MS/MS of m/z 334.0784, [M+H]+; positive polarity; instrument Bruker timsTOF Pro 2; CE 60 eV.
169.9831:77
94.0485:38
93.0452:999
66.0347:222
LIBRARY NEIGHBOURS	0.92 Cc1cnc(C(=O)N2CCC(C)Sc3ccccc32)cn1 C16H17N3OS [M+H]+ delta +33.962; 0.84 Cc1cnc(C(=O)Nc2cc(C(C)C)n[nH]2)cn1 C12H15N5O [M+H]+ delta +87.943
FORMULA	C16H16ClN3OS
GROUPS	amide, thioether, benzene ring, aryl chloride
SMILES	Cc1cnc(C(=O)N2CC(C)CSc3ccc(Cl)cc32)cn1
